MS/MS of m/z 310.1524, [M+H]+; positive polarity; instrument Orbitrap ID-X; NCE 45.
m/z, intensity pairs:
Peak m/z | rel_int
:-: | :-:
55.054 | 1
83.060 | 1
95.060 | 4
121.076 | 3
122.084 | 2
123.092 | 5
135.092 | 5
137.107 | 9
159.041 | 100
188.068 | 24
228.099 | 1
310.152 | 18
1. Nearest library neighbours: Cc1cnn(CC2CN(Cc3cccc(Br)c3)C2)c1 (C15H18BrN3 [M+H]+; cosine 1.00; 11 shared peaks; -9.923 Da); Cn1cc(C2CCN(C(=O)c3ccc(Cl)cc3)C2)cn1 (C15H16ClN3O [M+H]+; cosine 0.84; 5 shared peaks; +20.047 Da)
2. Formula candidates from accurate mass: C14H15N9 (+0.3 ppm), C16H18F3N3 (-0.5 ppm), C11H24FN5S2 (-1.9 ppm), C13H19F4N3O (-4.2 ppm); 10 CHNOPSFCl formulas within 5 ppm
3. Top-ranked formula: C16H18F3N3
4. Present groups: tertiary amine, benzene ring, pyrazole, trifluoromethyl
5. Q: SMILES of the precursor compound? Cc1cnn(CC2CN(Cc3ccc(C(F)(F)F)cc3)C2)c1
